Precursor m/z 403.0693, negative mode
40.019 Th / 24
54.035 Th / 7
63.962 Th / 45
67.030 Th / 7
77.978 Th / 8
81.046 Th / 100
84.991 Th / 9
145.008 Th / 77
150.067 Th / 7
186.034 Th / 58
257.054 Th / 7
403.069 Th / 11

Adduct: [M-H]-
Formula: C15H15F3N4O4S
Fragments: 186.034 C6H8N3O2S-; 145.008 C4H5N2O2S-; 81.046 C4H5N2-; 63.962 O2S-; 40.019 C2H2N-
Rdbe: 9
Smiles: Cn1cnc(S(=O)(=O)NC2CCN(c3cccc(OC(F)(F)F)c3)C2=O)c1
Instrument: Orbitrap ID-X, MSn scans merged into one pseudo-MS2
Collision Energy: NCE 20/30/40/60 merged
